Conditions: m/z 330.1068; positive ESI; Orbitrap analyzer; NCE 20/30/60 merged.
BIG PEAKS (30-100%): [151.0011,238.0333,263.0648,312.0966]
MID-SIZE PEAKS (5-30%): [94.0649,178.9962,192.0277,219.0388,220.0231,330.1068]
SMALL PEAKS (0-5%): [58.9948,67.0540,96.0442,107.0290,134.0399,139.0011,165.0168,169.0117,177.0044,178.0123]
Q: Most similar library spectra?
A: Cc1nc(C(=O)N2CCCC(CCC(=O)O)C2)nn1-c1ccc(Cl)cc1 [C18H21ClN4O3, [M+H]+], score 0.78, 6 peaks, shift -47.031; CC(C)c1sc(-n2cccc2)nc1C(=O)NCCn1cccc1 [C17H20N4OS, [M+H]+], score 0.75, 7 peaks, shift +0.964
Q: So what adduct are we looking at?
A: [M+H]+
Q: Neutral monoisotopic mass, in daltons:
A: 329.0998
Q: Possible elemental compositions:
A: C17H16FN3OS (-0.9 ppm), C20H15N3S (+2.6 ppm), C13H25Cl2NO2S (+3.7 ppm); 31 CHNOPSFCl formulas within 5 ppm
Q: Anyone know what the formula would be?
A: C17H16FN3OS
Q: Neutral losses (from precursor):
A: H2O (water) to 312.0966
Q: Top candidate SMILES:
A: Cc1nc(C(=O)NCCn2cccc2)c(-c2ccc(F)cc2)s1
